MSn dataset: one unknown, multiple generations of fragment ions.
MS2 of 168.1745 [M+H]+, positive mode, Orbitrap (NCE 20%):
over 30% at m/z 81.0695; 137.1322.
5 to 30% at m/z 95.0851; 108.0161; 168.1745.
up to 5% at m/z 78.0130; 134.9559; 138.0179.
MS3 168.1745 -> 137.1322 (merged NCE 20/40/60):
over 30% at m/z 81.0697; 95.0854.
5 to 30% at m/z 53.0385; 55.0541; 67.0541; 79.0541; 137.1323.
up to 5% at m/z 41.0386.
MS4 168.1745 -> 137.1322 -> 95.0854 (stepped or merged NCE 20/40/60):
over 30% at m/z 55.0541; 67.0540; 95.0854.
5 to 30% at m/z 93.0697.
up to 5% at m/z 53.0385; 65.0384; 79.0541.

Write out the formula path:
C11H22N+ -(CH5N)-> C10H17+ -(C3H6)-> C7H11+
{"formula": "C11H21N", "class": "Prenol lipids / Monoterpenoids", "np_class": "Terpenoids > Monoterpenoids", "smiles": "CNC1(C)C2CCC(C2)C1(C)C", "name": "N,2,3,3-tetramethylbicyclo[2.2.1]heptan-2-amine", "reported_from": "Wettsteinia inversa"}
